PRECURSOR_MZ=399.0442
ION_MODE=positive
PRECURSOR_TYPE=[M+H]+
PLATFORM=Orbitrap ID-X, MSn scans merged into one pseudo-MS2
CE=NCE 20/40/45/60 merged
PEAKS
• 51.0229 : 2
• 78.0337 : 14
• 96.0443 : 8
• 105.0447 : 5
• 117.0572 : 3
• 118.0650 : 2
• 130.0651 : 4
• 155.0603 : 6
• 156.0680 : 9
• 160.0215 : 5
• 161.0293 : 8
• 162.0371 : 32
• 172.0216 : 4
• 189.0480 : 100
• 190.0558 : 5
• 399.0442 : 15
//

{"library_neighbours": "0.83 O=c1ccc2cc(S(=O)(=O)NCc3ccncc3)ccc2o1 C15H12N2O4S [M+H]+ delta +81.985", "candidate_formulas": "C17H13F3N2O2S2 (-0.3 ppm), C17H5F3N6O3 (-1.5 ppm), C12H16F5O5PS (-1.8 ppm), C24H12Cl2N2 (-2.1 ppm), C9H12ClF5N6O2S (+4.5 ppm); 126 CHNOPSFCl formulas within 5 ppm", "formula": "C17H13F3N2O2S2", "smiles": "O=S(=O)(NCc1ccnc(-c2ccsc2)c1)c1ccccc1C(F)(F)F"}
